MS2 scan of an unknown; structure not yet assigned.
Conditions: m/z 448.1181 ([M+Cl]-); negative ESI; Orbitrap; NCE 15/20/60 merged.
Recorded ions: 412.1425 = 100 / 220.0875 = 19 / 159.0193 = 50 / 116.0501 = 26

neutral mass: 413.1488
precursor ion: C23H19ClN5O3-
formula: C23H19N5O3
rdbe: 17
smiles: COC(=O)Nc1ccc(NC(=O)c2cn(-c3ccccc3)nc2-c2cccnc2)cc1
